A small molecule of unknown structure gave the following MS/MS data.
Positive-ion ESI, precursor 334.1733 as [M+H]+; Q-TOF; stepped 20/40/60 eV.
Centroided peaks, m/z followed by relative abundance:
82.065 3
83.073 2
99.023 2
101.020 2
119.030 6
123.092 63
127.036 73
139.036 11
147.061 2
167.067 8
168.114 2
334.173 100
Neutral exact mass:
333.1653
Fragment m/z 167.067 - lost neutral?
C8H13N3O
MolecularFormula:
C18H21F2N3O
Tentative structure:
Cc1n[nH]c(C)c1C(C)C(=O)NCC1(c2c(F)cccc2F)CC1
